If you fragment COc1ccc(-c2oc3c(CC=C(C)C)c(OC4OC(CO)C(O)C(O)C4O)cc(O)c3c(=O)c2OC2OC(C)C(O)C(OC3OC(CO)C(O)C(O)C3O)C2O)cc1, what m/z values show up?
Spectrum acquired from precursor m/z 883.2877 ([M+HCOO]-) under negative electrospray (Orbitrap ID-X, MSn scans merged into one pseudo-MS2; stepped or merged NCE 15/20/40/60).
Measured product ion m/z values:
> 30 %: m/z 352.0941 367.1178 [C21H19O6-]
5–30 %: m/z 281.0444 296.0314 297.0394 309.0393 323.0915 351.0861 675.2287 [C33H39O15-]
≤ 5 %: m/z 217.0495 267.0286 268.0366 308.0317 311.0550 323.0544 366.1095 [C21H18O6-]
